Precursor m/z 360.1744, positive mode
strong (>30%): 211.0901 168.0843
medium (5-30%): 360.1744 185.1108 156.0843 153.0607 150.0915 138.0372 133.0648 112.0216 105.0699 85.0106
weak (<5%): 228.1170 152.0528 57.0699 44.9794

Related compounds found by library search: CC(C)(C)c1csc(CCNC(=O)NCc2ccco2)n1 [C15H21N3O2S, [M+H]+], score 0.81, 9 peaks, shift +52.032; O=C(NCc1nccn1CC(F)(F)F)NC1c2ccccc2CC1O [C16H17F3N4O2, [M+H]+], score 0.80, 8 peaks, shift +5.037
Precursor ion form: [M+H]+
State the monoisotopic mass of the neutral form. 359.1667
Neutral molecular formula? C19H25N3O2S
Exercise: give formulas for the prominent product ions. 211.0901 C10H15N2OS+; 168.0843 C9H14NS+; 133.0648 C9H9O+
Annotation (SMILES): CC(C)(C)c1nc(CCNC(=O)NC2c3ccccc3CC2O)cs1
MS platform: Orbitrap ID-X, MSn scans merged into one pseudo-MS2
CE: merged NCE 20/30/40/60
